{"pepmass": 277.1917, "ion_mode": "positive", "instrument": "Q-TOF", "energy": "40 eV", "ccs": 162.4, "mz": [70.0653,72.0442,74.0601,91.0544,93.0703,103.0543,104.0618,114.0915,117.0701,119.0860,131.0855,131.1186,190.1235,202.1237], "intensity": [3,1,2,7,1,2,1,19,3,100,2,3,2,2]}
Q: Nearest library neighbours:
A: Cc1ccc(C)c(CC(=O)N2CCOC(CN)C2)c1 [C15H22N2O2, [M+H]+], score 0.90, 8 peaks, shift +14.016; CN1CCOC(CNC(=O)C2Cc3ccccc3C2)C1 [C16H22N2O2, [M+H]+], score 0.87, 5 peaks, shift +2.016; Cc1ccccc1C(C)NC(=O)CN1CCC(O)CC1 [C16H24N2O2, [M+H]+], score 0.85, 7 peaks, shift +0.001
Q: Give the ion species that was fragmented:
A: [M+H]+
Q: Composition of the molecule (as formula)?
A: C16H24N2O2
Q: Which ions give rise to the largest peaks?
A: 119.0860 C9H11+; 114.0915 C6H12NO+; 91.0544 C7H7+
Q: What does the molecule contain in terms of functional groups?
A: amide, primary amine, benzene ring, morpholine
Q: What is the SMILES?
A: Cc1ccc(C)cc1CC(=O)N1CCOC(C(C)N)C1
